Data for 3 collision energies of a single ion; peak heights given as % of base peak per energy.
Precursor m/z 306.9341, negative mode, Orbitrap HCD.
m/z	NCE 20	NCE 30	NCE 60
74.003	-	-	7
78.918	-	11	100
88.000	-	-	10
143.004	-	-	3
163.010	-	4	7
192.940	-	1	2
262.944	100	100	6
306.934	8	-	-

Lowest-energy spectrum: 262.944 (C8H3BrF3N2-) on top. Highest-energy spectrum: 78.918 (Br-) on top.
1. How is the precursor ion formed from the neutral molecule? [M-H]-
2. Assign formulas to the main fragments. 262.944 C8H3BrF3N2-; 78.918 Br-
3. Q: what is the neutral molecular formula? C9H4BrF3N2O2
4. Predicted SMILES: O=C(O)c1cn2cc(Br)cc(C(F)(F)F)c2n1
